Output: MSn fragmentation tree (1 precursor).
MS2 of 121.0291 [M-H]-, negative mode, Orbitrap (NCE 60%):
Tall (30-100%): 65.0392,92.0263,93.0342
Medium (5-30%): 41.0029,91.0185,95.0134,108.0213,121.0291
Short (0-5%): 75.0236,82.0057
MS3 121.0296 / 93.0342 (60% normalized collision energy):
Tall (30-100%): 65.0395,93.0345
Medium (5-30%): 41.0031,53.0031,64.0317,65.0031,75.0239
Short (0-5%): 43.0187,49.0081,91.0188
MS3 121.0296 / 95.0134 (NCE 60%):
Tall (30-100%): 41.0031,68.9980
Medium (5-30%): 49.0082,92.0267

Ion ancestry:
C7H5O2-, minus CO gives C6H5O-
C7H5O2-, minus C2H2 gives C5H3O2-
formula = C7H6O2
smiles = c1ccc(C=O)cc1O
name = 3-hydroxybenzaldehyde
